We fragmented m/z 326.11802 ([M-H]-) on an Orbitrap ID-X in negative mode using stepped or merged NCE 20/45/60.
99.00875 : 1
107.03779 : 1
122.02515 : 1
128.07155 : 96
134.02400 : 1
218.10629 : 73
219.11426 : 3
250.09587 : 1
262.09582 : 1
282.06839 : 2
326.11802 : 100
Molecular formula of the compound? C14H21N3O4S
Which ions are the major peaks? 219.11426 C12H15N2O2-; 218.10629 C12H14N2O2-; 128.07155 C6H10NO2-
Annotation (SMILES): CN(C)S(=O)(=O)Nc1cccc(OC(=O)N2CCCCC2)c1
